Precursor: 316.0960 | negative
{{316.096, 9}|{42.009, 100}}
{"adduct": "[M-H]-", "neutral_mass": "317.1043", "formula": "C15H16ClN5O", "smiles": "CCCn1nnnc1NCc1ccc(-c2ccccc2Cl)o1", "name": "N-{[5-(2-chlorophenyl)furan-2-yl]methyl}-1-propyl-1H-tetrazol-5-amine", "instrument": "Orbitrap ID-X", "collision_energy": "NCE 20%"}
